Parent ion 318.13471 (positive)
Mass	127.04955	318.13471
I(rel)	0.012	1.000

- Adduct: [M+H]+
- Which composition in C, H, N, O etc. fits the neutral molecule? C18H15N5O
- Double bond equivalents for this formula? 14
- Identify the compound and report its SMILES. Cn1ccc(C(=O)Nc2ccc(-c3nc4ccccc4[nH]3)cc2)n1
- Which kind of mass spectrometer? Orbitrap ID-X
- CE: NCE 20
